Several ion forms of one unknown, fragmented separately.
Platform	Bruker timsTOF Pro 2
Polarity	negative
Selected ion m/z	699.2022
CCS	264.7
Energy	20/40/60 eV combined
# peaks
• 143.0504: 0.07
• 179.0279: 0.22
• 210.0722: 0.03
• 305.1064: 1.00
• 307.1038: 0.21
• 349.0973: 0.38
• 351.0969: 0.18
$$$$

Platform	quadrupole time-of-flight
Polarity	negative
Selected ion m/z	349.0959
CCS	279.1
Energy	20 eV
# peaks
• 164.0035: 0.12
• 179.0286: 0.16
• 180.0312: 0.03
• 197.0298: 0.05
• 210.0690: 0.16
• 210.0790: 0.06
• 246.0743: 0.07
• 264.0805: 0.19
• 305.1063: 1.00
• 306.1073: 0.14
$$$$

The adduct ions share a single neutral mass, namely 350.1047 from 699.2022 as [2M-H]-; 350.1032 from 349.0959 as [M-H]-.
FORMULA: C17H19ClN2O4
FRAGMENTS: from the [M-H]- precursor, 305.1063 C16H18ClN2O2-; 210.0790 C10H12NO4-; 210.0690 C11H13ClNO-; 179.0286 C10H8ClO-; 164.0035 C9H5ClO-
SMILES: Cc1noc(C)c1N(C)C(=O)CC(C)(C(=O)O)c1ccc(Cl)cc1
NAME: 2-(4-chlorophenyl)-3-[(3,5-dimethyl-1,2-oxazol-4-yl)(methyl)carbamoyl]-2-methylpropanoic acid
